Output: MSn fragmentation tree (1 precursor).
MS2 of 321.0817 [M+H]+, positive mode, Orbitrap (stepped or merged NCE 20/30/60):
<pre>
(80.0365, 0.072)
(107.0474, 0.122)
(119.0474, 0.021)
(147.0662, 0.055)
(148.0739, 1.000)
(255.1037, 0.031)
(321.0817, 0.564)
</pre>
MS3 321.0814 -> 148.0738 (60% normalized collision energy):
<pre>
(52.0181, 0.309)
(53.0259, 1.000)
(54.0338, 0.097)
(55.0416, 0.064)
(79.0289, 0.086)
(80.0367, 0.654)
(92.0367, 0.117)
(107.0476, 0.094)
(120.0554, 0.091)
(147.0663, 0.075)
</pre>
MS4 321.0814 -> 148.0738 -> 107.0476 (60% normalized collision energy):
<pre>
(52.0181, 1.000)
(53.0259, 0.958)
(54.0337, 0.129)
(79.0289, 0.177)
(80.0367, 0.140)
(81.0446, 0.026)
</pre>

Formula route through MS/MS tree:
C14H14FN4O2S+ -(C7H6FO2S)-> C7H8N4+ -(C2H3N)-> C5H5N3+
Empirical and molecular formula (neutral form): C14H13FN4O2S. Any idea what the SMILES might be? c1(C)nc2c(NS(=O)(=O)c3ccc(F)c(C)c3)cccn2n1. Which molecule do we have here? 4-FLUORO-3-METHYL-N-{2-METHYL-[1,2,4]TRIAZOLO[1,5-A]PYRIDIN-8-YL}BENZENE-1-SULFONAMIDE.
